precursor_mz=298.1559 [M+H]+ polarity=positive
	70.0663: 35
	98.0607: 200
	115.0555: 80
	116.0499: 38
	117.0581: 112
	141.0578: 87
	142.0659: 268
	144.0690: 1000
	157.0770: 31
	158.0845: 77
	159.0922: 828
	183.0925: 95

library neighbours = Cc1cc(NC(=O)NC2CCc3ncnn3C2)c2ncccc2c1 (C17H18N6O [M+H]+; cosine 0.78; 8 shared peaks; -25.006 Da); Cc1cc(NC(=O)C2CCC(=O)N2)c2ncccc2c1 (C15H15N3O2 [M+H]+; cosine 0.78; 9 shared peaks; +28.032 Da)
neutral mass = 297.1477
candidate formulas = C11H25Cl2N5 (-0.3 ppm), C17H19N3O2 (+3.0 ppm), C13H25ClFNO3 (-7.0 ppm), C12H19F4N3O (+7.4 ppm), C10H24FN5S2 (+9.8 ppm); 22 CHNOPSFCl formulas within 10 ppm
formula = C17H19N3O2
precursor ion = C17H20N3O2+
rdbe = 10
smiles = Cc1cc(NC(=O)CC2CCCC(=O)N2)c2ncccc2c1
instrument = Bruker timsTOF Pro 2
collision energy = 60 eV
ccs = 165.2
